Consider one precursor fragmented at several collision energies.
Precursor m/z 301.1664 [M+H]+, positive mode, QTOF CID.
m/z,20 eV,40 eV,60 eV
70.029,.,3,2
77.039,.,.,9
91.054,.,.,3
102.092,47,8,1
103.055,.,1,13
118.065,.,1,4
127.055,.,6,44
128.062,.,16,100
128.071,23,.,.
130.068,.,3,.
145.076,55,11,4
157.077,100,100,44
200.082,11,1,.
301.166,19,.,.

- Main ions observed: 200.082 C11H10N3O+; 157.077 C10H9N2+; 145.076 C9H9N2+; 128.071 C6H10NO2+; 102.092 C5H12NO+
- Formula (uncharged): C16H20N4O2
- Resolved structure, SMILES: N(Cc1ccc(-c2ccn[nH]2)cc1)C(=O)N1CCOC(C)C1
- Library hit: 2-methyl-N-{[4-(1H-pyrazol-5-yl)phenyl]methyl}morpholine-4-carboxamide
